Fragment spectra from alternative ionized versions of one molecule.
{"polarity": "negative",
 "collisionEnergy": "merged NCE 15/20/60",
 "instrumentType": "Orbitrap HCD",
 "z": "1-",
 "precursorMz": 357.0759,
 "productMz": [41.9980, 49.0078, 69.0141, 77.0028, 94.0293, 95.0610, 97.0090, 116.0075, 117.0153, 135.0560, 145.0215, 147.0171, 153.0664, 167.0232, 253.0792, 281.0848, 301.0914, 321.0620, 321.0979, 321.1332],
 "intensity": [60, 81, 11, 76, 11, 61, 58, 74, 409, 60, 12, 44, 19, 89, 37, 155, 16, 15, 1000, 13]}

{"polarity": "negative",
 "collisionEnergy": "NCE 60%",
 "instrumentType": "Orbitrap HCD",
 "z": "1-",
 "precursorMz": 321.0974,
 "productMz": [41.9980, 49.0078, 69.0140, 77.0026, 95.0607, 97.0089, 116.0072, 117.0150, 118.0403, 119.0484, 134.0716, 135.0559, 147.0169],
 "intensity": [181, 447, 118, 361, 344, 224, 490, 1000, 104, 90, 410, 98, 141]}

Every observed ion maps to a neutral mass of 322.1065 from 357.0759 as [M+Cl]-, 322.1047 from 321.0974 as [M-H]-.
1. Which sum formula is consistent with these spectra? C12H14F4N4O2
2. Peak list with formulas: from the [M-H]- precursor, 147.0169 C5H2F3N2-; 134.0716 C7H8N3-; 118.0403 C6H4N3-; 95.0607 C5H7N2-; 41.9980 CNO-
3. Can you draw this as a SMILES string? Cc1cc(C)n(CC(=O)N2N=C(C(F)F)CC2(O)C(F)F)n1
